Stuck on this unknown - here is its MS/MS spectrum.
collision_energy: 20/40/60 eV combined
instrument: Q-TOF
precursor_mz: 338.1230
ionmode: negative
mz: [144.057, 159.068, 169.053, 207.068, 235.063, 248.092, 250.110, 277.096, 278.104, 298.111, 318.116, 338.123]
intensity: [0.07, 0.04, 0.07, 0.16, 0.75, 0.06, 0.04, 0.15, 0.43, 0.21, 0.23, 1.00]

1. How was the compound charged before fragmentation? [M-H]-
2. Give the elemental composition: C15H16F3N5O
3. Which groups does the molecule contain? amide, tertiary amine, pyridine, pyrrolidine, pyrazole, trifluoromethyl
4. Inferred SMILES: CN1CC(C(=O)Nc2c[nH]nc2-c2ccccn2)C(C(F)(F)F)C1
